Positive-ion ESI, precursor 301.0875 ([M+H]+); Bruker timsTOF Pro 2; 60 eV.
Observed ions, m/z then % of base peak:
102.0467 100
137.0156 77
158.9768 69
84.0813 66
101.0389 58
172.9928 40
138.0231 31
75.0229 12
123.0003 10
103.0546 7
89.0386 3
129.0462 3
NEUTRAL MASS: 300.0796
PRECURSOR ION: C14H19Cl2N2O+
FRAGMENTS: 158.9768 C7H5Cl2+, 137.0156 C8H6Cl+, 102.0467 C8H6+
FORMULA: C14H18Cl2N2O
RDBE: 6
GROUPS: amide; primary amine; benzene ring; pyrrolidine; aryl chloride
SMILES: NCC1CCCN1C(=O)CCc1cccc(Cl)c1Cl
